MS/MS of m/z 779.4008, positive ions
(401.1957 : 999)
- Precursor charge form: [2M+Na]+
- Elemental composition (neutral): C22H26N4O2
- Instrument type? Bruker timsTOF Pro 2
- CE: 60 eV
- Collision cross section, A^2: 272.0
